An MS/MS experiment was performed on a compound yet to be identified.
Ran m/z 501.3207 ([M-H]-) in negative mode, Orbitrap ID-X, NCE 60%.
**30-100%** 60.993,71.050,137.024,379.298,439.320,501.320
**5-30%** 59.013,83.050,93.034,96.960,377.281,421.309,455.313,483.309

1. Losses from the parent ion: H2O (water) to 483.309, CH2O2 (formic acid (or H2O + CO)) to 455.313
2. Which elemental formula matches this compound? C30H46O6
3. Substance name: Ilexgenin A
4. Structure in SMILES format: CC1CCC2(C(=O)O)CCC3(C)C(=CCC4C5(C)CCC(O)C(C)(C(=O)O)C5CCC43C)C2C1(C)O
5. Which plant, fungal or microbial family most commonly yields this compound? Aquifoliaceae
